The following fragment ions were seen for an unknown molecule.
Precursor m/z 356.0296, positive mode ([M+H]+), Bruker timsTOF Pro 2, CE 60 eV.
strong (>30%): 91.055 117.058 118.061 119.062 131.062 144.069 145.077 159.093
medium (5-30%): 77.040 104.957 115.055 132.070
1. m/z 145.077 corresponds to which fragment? C9H9N2+
2. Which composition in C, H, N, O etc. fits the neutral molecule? C14H14ClN3O2S2
3. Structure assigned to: 5-chloro-N-[2-(1-methyl-1H-indazol-3-yl)ethyl]thiophene-2-sulfonamide
4. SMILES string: Cn1nc(CCNS(=O)(=O)c2ccc(Cl)s2)c2ccccc21
